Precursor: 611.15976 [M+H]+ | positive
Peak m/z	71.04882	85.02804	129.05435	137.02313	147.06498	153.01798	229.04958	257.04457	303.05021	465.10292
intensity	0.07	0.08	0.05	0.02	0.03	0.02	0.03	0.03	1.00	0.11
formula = C27H30O16
fragments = 465.10292 C21H21O12+; 303.05021 C15H11O7+; 85.02804 C4H5O2+
class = Flavonoids / Flavonoid glycosides
np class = Shikimates and Phenylpropanoids > Flavonoids
smiles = CC1OC(OCC2OC(Oc3c(-c4ccc(O)c(O)c4)oc4cc(O)cc(O)c4c3=O)C(O)C(O)C2O)C(O)C(O)C1O
instrument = Orbitrap ID-X
collision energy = stepped or merged NCE 15/20/60
